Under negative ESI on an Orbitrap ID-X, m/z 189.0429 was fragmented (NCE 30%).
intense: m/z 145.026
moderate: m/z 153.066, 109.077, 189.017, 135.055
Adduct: [M+Cl]-
Candidate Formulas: C7H10N2O2 (-4.7 ppm)
Formula: C7H10N2O2
Precursor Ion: C7H10ClN2O2-
